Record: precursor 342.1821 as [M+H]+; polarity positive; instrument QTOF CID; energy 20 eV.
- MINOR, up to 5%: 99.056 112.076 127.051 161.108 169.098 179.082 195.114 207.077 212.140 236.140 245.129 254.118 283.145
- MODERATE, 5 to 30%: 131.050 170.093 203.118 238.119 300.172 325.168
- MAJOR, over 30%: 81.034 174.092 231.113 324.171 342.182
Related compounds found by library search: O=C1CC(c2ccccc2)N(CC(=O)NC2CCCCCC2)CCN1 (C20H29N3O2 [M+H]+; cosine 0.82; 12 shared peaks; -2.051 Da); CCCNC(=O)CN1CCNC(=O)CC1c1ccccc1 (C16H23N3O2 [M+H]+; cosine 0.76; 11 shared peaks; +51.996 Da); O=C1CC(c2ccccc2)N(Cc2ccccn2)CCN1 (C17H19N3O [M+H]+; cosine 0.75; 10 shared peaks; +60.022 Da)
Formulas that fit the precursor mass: C19H23N3O3 (+2.6 ppm), C14H29FNO5P (-5.6 ppm), C12H28FN5OS2 (+8.5 ppm), C9H27N9OS2 (-9.3 ppm); 41 CHNOPSFCl formulas within 10 ppm
Neutral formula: C19H23N3O3
Structural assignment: CN(Cc1ccco1)C(=O)CN1CCNC(=O)CC1c1ccccc1
